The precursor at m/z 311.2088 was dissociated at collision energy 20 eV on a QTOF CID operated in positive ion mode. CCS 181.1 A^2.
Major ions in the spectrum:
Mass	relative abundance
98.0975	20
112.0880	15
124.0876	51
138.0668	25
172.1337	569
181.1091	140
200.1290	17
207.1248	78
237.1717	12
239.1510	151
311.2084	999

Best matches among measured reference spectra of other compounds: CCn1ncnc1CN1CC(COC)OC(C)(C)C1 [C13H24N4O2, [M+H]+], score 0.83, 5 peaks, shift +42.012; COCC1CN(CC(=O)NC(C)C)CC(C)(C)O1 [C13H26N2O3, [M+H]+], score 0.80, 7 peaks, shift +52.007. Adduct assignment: [M+H]+. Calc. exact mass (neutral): 310.2005. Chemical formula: C15H26N4O3. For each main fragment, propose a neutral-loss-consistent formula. 239.1510 C11H19N4O2+, 207.1248 C10H15N4O+, 181.1091 C8H13N4O+, 172.1337 C9H18NO2+, 124.0876 C6H10N3+. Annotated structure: COCC1CN(CC(=O)Nc2cc(C)nn2C)CC(C)(C)O1. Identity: N-(1,3-dimethyl-1H-pyrazol-5-yl)-2-[6-(methoxymethyl)-2,2-dimethylmorpholin-4-yl]acetamide.
